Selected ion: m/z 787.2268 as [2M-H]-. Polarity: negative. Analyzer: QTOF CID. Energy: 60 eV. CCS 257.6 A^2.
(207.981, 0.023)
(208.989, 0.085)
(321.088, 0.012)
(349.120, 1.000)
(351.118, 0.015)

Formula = C16H21F3N2O4S
Fragments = 349.120 C15H20F3N2O2S-
Rdbe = 6
Groups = carboxylic acid, tertiary amine, sulfonamide, benzene ring, pyrrolidine, trifluoromethyl
Smiles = CCN(C)CC1CCN(S(=O)(=O)c2ccc(C(=O)O)c(C(F)(F)F)c2)C1
